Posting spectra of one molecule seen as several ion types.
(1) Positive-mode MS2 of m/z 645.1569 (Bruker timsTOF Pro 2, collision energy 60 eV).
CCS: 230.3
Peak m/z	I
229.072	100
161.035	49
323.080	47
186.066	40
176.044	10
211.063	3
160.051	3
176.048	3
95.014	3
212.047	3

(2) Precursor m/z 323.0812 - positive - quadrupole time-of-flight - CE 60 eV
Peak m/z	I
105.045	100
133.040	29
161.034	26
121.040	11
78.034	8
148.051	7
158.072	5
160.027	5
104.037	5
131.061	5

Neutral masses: 322.0748 from 645.1569 as [2M+H]+, 322.0739 from 323.0812 as [M+H]+.
- State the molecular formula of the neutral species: C13H14N4O4S
- Annotated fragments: from the [M+H]+ precursor, 133.040 C7H5N2O+; 105.045 C6H5N2+; 104.037 C6H4N2+
- Assigned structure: CCS(=O)(=O)CCc1noc(-c2cccc3[nH]c(=O)[nH]c23)n1
- Annotated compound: 4-{3-[2-(ethanesulfonyl)ethyl]-1,2,4-oxadiazol-5-yl}-2,3-dihydro-1H-1,3-benzodiazol-2-one
